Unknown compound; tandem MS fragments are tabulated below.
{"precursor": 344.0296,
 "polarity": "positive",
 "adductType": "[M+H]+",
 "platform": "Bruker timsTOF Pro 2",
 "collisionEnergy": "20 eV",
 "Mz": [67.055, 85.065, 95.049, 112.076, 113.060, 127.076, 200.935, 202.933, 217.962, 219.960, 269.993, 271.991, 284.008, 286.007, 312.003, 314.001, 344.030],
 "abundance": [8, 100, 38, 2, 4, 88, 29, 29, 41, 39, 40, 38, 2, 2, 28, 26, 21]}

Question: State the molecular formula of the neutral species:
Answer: C14H15BrFNO3
Question: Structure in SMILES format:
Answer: COC(=O)CC(NC(=O)c1cc(F)ccc1Br)C1CC1
